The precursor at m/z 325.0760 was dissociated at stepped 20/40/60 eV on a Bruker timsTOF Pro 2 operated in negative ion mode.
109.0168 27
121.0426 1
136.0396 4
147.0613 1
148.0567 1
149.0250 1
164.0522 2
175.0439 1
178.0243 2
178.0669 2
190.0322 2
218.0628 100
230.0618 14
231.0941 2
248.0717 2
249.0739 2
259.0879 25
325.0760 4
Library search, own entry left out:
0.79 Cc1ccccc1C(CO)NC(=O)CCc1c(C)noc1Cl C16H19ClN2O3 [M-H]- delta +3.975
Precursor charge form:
[M-H]-
Neutral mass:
326.0833
Which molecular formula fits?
C15H16ClFN2O3
Tentative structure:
Cc1noc(Cl)c1CCC(=O)NC(CO)c1cccc(F)c1
